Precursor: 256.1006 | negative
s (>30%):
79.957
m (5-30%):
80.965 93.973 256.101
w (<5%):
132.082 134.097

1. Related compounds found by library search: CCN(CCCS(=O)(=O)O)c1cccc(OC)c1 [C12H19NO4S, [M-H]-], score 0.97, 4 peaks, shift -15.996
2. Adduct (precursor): [M-H]-
3. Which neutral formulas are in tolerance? C6H20N5O2PS (+1.3 ppm), C9H17F2NO5 (+1.5 ppm), C12H19NO3S (-2.7 ppm); 7 CHNOPSFCl formulas within 5 ppm
4. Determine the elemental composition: C12H19NO3S
5. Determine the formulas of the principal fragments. 134.097 C9H12N-, 93.973 CH2O3S-, 80.965 HO3S-, 79.957 O3S-
6. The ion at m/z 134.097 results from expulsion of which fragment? C3H6O3S
7. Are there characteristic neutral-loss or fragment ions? 79.957 = SO3 radical anion
8. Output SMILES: CCN(CCCS(=O)(=O)O)c1cccc(C)c1
9. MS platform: Orbitrap ID-X
10. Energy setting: NCE 45%
